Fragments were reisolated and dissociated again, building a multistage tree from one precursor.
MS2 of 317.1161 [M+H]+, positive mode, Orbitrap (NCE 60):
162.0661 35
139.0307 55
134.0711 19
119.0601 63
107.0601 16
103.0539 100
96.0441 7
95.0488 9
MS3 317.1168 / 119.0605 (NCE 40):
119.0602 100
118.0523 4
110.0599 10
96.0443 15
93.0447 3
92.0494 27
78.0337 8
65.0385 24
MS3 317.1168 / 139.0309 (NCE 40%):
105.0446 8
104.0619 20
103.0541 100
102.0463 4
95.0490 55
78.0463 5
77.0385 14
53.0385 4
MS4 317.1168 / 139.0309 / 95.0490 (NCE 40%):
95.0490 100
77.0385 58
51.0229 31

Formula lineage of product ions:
C16H18ClN4O+, minus C9H11ClN2O gives C7H7N2+
C16H18ClN4O+, minus C8H10N4O gives C8H8Cl+
Formula	C16H17ClN4O
Smiles	CC(NC(=O)N1CCc2nccnc2C1)c1cccc(Cl)c1
